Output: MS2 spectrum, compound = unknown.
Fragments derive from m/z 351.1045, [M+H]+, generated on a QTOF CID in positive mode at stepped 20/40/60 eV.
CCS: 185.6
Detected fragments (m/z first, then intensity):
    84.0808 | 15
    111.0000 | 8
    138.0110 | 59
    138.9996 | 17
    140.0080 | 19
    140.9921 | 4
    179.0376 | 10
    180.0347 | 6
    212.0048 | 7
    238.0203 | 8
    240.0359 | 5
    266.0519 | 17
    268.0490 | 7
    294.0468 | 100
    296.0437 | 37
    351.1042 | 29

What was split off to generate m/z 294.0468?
C3H7N
Top-ranked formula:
C16H19ClN4OS
Anyone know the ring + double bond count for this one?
9
Proper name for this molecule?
2-{[5-(3-chlorophenyl)-4-ethyl-4H-1,2,4-triazol-3-yl]sulfanyl}-N-cyclopropylpropanamide
What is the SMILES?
CCn1c(SC(C)C(=O)NC2CC2)nnc1-c1cccc(Cl)c1
